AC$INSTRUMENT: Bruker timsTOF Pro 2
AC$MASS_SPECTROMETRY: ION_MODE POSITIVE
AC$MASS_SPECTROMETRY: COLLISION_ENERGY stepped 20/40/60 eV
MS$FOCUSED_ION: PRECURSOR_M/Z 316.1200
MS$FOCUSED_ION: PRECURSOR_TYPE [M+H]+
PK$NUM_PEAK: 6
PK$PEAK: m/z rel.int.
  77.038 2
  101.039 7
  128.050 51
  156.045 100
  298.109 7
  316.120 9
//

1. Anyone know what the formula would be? C18H13N5O
2. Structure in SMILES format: c1(C(=O)Nc2cccc(-c3nnc[nH]3)c2)cccc2cccnc12
